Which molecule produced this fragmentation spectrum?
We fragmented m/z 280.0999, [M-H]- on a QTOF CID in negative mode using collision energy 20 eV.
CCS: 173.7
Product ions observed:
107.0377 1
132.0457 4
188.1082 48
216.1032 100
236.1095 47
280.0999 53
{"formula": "C14H16FNO4", "smiles": "O=C(CC1CCCCO1)Nc1ccc(C(=O)O)cc1F"}
